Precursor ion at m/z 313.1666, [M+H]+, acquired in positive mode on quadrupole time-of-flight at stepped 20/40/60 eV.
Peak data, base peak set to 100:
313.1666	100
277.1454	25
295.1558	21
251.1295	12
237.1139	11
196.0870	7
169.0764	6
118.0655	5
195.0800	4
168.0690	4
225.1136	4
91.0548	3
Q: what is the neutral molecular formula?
C17H20N4O2
Deduced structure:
OC1CC(O)CN(c2nccc(N3Cc4ccccc4C3)n2)C1
So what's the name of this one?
(3R,5S)-1-[4-(2,3-dihydro-1H-isoindol-2-yl)pyrimidin-2-yl]piperidine-3,5-diol
